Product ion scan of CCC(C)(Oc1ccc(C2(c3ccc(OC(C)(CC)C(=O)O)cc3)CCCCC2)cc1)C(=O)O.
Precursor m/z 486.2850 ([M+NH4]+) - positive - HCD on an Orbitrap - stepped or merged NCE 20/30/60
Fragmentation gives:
S, > 30 %: 107.049; 175.112 [C12H15O+]. M, 5–30 %: 55.054 [C4H7+]; 83.049 [C5H7O+]; 101.059 [C5H9O2+]; 275.165 [C17H23O3+]; 423.255 [C27H35O4+]. W, ≤ 5 %: 81.070 [C6H9+]; 161.096 [C11H13O+]; 225.090 [C15H13O2+]; 229.160 [C16H21O+]; 323.201 [C22H27O2+].
